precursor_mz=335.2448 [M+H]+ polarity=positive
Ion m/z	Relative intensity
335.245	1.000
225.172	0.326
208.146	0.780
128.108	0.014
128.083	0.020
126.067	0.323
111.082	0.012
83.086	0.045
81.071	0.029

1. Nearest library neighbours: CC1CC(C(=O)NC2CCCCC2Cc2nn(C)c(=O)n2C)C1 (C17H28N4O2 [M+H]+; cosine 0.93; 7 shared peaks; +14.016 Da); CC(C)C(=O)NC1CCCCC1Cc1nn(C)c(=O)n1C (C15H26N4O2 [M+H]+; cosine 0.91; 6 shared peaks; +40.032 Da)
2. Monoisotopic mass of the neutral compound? 334.2369
3. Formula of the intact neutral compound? C18H30N4O2
4. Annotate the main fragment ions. 225.172 C11H21N4O+; 208.146 C11H18N3O+; 126.067 C5H8N3O+; 83.086 C6H11+
5. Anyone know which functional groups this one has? amide
6. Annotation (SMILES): Cn1nc(CC2CCCCC2NC(=O)C2CC(C)(C)C2)n(C)c1=O
7. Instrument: Bruker timsTOF Pro 2
8. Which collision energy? stepped 20/40/60 eV
9. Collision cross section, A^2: 188.9
